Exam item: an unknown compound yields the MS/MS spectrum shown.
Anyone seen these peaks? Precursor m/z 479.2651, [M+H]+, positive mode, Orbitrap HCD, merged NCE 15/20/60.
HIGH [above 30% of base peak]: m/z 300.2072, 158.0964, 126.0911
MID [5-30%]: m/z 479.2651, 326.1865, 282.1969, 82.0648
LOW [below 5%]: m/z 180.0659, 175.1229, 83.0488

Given [M+H]+, one obtains M = 479.2651 - 1.0073 = 478.2578 Da.
For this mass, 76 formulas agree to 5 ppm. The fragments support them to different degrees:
C27H34N4O4 -0.4 ppm, 100%
C17H32F2N10O4 +0.5 ppm, 100%
C22H35ClN8O2 +1.4 ppm, 100%
C21H35N8O3P +1.8 ppm, 100%
Fragment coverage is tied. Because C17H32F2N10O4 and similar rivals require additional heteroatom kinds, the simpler C27H34N4O4 is chosen (-0.4 ppm; RDBE 13).
Going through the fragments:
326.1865 C19H24N3O2+, loss of C8H11NO2
300.2072 C18H26N3O+, loss of C9H9NO3
282.1969 C18H24N3+, loss of C9H11NO4
158.0964 C11H12N+, loss of C16H23N3O4
126.0911 C7H12NO+, loss of C20H23N3O3
83.0488 C5H7O+, loss of C22H28N4O3
82.0648 C5H8N+, loss of C22H27N3O4
These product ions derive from COC(=O)c1c(C)[nH]c(C(=O)N2CCC(CC(=O)NCCc3c[nH]c4ccc(C)cc34)CC2)c1C, molecular formula C27H34N4O4.
